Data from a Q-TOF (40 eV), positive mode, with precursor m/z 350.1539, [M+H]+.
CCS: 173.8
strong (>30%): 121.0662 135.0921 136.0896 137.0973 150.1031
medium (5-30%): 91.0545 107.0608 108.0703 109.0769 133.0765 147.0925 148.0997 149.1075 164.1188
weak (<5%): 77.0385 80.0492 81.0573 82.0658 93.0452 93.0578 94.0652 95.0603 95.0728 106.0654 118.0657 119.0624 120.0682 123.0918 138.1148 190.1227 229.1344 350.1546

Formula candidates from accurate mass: C17H23N3O3S (+1.7 ppm), C10H17F6N7 (+4.8 ppm), C15H20FN7S (-5.4 ppm), C13H23N3O8 (-5.4 ppm), C13H25ClN5O2P (+9.1 ppm); 63 CHNOPSFCl formulas within 10 ppm
Determine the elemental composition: C17H23N3O3S
For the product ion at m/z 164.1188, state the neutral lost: C8H10O3S
Which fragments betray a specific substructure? 91.0545 = benzyl/tropylium
List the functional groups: methoxy; sulfonamide; benzene ring; pyrazole
Q: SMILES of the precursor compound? COc1cccc(CS(=O)(=O)N(C)C2CCCc3c2cnn3C)c1
